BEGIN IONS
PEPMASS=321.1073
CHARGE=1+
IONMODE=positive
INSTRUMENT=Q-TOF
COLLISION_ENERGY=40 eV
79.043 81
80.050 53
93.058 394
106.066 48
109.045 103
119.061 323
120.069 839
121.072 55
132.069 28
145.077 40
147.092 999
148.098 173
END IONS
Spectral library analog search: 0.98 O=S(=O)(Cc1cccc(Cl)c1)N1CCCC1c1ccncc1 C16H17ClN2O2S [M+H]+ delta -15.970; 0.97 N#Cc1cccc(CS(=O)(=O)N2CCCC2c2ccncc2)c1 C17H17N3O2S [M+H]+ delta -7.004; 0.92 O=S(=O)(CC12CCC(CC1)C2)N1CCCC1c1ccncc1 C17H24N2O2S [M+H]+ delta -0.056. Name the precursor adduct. [M+H]+. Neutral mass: 320.0995. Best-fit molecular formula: C16H17FN2O2S. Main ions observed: 109.045 C7H6F+. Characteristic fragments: 109.045 = fluorobenzyl. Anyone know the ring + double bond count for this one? 9. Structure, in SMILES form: O=S(=O)(Cc1ccc(F)cc1)N1CCCC1c1ccncc1.
